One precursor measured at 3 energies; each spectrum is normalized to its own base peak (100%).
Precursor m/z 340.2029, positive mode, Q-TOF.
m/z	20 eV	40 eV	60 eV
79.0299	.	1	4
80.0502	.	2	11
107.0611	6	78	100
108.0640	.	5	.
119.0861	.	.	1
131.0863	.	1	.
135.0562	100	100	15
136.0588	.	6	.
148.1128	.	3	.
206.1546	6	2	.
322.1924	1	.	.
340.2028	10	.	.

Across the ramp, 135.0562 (C7H7N2O+) is the base peak at the low end and 107.0611 (C6H7N2+) at the high end.
adduct	[M+H]+
fragments	135.0562 C7H7N2O+; 107.0611 C6H7N2+; 80.0502 C5H6N+
formula	C20H25N3O2
smiles	Cc1ccc(C)c(C2CN(C(=O)CCc3ccncn3)C(C)CO2)c1
name	1-[2-(2,5-dimethylphenyl)-5-methylmorpholin-4-yl]-3-(pyrimidin-4-yl)propan-1-one
